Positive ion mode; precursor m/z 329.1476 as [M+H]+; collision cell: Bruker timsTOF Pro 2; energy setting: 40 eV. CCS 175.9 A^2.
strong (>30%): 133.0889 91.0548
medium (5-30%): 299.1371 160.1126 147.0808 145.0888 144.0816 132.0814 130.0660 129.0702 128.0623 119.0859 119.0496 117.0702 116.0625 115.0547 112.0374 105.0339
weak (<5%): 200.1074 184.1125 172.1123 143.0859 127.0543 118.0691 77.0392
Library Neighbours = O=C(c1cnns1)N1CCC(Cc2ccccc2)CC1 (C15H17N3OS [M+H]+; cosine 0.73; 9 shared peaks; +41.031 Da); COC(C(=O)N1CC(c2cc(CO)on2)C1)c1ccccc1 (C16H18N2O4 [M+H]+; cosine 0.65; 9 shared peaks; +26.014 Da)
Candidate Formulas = C11H25FN4O2S2 (+0.1 ppm), C17H23F2O2P (-0.2 ppm), C16H19F3N2O2 (+1.4 ppm), C15H30Cl2OS (+2.7 ppm), C14H30ClO2PS (+3.2 ppm); 49 CHNOPSFCl formulas within 10 ppm
Formula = C16H19F3N2O2
Smiles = O=C1C(NC2CCOC2c2ccccc2)CCN1CC(F)(F)F
Name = 3-[(2-phenyloxolan-3-yl)amino]-1-(2,2,2-trifluoroethyl)pyrrolidin-2-one
